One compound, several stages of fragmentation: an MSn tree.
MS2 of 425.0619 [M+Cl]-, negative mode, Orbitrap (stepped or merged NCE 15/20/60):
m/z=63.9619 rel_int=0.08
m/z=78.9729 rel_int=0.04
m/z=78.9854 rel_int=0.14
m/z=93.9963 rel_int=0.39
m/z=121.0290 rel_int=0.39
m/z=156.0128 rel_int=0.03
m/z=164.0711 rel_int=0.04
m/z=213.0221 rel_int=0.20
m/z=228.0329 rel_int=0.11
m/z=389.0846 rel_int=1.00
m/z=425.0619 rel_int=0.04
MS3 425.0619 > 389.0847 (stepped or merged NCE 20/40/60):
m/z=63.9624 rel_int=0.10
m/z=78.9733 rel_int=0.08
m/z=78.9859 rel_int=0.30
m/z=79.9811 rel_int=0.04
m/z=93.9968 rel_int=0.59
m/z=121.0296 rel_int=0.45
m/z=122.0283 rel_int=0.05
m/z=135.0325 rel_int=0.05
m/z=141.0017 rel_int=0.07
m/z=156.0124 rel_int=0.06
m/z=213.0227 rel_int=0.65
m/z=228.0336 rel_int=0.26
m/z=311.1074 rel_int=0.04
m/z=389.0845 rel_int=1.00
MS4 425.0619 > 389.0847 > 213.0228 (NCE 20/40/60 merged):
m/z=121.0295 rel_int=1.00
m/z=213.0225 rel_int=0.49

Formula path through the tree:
C15H22ClN2O6S2- -(ClH)-> C15H21N2O6S2- -(C6H12N2O2S)-> C9H9O4S-
FORMULA	C15H22N2O6S2
SMILES	O=C(OCC)c1cccc(S(=O)(=O)N2CCCC(NS(C)(=O)=O)C2)c1
